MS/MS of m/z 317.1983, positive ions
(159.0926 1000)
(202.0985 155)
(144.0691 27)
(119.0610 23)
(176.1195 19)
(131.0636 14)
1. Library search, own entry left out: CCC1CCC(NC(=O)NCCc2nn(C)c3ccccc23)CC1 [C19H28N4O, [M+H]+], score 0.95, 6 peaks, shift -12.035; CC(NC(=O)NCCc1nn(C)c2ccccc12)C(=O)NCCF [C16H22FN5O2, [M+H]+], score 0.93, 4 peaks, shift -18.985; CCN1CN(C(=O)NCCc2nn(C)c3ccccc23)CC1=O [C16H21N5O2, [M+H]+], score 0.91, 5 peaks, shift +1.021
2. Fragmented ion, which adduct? [M+H]+
3. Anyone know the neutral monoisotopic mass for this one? 316.1899
4. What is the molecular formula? C17H24N4O2
5. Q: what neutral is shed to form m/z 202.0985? C6H13NO
6. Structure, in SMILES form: Cn1nc(CCNC(=O)NCCC2(O)CCC2)c2ccccc21
7. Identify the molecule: 3-[2-(1-hydroxycyclobutyl)ethyl]-1-[2-(1-methyl-1H-indazol-3-yl)ethyl]urea
8. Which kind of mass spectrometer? Bruker timsTOF Pro 2
9. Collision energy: 40 eV
10. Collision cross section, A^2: 179.8
